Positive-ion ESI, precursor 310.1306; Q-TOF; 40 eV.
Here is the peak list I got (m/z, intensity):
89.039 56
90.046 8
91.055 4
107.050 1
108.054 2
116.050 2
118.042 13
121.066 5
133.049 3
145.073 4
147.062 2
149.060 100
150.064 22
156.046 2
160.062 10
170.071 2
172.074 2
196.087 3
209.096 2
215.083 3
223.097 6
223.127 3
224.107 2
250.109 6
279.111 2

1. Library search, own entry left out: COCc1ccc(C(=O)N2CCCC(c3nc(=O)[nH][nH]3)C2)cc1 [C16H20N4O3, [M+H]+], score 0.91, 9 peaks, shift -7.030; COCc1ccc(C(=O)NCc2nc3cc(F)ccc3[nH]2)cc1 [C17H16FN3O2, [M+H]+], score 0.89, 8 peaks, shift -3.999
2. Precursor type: [M+H]+
3. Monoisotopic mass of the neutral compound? 309.1226
4. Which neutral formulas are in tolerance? C8H17ClFN9O (+1.5 ppm), C16H15N5O2 (+2.4 ppm), C11H15F4N5O (+6.6 ppm), C14H25Cl2NO2 (-9.4 ppm); 31 CHNOPSFCl formulas within 10 ppm
5. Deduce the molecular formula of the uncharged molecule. C16H15N5O2
6. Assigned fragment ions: 250.109 C14H12N5+; 160.062 C7H6N5+; 149.060 C9H9O2+; 121.066 C8H9O+; 89.039 C7H5+
7. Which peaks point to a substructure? 91.055 = benzyl/tropylium
8. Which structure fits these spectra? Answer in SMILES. COCc1ccc(C(=O)Nc2cnn(-c3ncccn3)c2)cc1
